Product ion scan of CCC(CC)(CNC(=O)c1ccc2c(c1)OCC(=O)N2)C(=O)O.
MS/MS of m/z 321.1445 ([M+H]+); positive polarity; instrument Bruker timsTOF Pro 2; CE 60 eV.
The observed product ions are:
-----
mz: 148.040, int: 1.00
mz: 176.035, int: 0.93
mz: 106.029, int: 0.63
mz: 92.050, int: 0.48
mz: 120.045, int: 0.28
mz: 78.034, int: 0.21
mz: 105.034, int: 0.15
mz: 77.039, int: 0.11
mz: 65.039, int: 0.09
mz: 93.034, int: 0.04
mz: 94.066, int: 0.03
mz: 150.055, int: 0.02
-----
